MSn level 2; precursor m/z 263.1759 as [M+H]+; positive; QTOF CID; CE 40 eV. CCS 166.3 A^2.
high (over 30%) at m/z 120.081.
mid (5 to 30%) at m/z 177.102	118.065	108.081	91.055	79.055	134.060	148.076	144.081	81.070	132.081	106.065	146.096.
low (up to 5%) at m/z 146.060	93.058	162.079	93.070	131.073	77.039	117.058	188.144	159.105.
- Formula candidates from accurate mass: C8H22N8S (-0.7 ppm), C15H22N2O2 (+1.9 ppm), C12H23FN2O3 (-2.5 ppm), C13H27O3P (-4.4 ppm), C14H27ClO2 (-5.1 ppm); 7 CHNOPSFCl formulas within 10 ppm
- Elemental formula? C15H22N2O2
- Which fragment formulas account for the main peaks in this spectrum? 177.102 C10H13N2O+; 120.081 C8H10N+; 118.065 C8H8N+
- Which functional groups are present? amide; aniline nitrogen; benzene ring
- In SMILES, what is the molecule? CNC(=O)c1cccc(NCC2CCCOC2)c1C
